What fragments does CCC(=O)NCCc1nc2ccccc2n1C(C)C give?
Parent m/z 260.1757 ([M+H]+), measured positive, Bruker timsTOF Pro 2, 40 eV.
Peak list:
145.077 (999, C9H9N2+), 133.077 (101, C8H9N2+), 187.124 (58, C12H15N2+), 92.050 (35), 162.103 (28, C9H12N3+)
